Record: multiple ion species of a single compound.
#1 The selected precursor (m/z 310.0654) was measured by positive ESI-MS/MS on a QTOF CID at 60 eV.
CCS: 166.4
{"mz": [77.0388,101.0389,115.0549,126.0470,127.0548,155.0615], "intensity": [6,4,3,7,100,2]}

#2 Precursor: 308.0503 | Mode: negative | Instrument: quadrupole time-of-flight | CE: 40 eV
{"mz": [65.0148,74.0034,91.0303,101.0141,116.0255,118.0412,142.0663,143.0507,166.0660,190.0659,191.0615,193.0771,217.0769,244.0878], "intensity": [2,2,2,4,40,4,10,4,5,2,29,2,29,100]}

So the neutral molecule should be 309.0581 from 310.0654 as [M+H]+; 309.0576 from 308.0503 as [M-H]-.
What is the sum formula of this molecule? C16H11N3O2S. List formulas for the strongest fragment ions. from the [M+H]+ precursor, 127.0548 C10H7+, 126.0470 C10H6+, 77.0388 C6H5+. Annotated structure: N#Cc1cccnc1NS(=O)(=O)c1cccc2ccccc12.
